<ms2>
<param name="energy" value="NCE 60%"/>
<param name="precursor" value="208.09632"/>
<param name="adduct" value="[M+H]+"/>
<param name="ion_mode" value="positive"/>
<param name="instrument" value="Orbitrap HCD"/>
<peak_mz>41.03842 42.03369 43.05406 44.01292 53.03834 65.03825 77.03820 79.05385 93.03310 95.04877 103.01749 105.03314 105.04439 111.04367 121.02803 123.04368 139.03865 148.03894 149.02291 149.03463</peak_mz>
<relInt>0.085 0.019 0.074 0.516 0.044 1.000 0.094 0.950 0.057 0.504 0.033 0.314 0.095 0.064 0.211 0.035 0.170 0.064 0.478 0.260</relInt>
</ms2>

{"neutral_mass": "207.0895", "precursor_ion": "C11H14NO3+", "fragments": "95.04877 C6H7O+, 79.05385 C6H7+, 44.01292 CH2NO+", "diagnostic_ions": "105.03314 = benzoyl; 77.03820 = phenyl", "formula": "C11H13NO3", "rdbe": "6", "groups": "carboxylic acid, amide, benzene ring", "smiles": "CC(C)NC(=O)c1ccc(C(=O)O)cc1", "name": "N-Isopropylterephthalamic acid"}
